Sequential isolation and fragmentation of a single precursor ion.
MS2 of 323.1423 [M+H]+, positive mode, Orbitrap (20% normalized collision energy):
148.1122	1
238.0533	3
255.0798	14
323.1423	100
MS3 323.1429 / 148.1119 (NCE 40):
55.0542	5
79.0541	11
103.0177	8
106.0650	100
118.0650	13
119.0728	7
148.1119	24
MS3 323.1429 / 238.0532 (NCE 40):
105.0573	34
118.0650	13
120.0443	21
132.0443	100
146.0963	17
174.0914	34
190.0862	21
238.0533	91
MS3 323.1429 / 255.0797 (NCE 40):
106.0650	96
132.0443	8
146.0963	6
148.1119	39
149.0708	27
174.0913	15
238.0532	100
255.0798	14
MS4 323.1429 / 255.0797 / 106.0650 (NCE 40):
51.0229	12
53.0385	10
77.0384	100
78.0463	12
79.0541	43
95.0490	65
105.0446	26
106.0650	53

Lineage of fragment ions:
C16H23N2O3S+, minus C6H9NO3S gives C10H14N+
C16H23N2O3S+, minus C5H11N gives C11H12NO3S+
C16H23N2O3S+, minus C5H8 gives C11H15N2O3S+, minus C4H7NO3S gives C7H8N+
Formula	C16H22N2O3S
Name	N-cyclopentyl-4-(1,1-dioxido-1,2-thiazinan-2-yl)benzamide
Smiles	O=C(NC1CCCC1)c1ccc(N2CCCCS2(=O)=O)cc1
